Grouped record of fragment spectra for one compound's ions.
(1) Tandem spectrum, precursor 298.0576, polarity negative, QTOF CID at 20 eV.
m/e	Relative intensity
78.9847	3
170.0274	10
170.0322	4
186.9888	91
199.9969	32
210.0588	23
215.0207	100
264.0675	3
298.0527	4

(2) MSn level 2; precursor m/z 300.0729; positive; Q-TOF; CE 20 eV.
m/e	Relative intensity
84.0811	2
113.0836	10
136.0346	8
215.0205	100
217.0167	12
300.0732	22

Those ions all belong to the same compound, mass 299.0649 from 298.0576 as [M-H]-; 299.0656 from 300.0729 as [M+H]+.
What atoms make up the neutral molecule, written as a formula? C13H17NO3S2
What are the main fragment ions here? from the [M+H]+ precursor, 215.0205 C9H11O2S2+; 136.0346 C8H8S+; 113.0836 C6H11NO+
Give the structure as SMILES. C=CCNC(=O)C(C)Sc1ccc(S(C)(=O)=O)cc1
Which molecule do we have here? 2-[(4-methanesulfonylphenyl)sulfanyl]-N-(prop-2-en-1-yl)propanamide
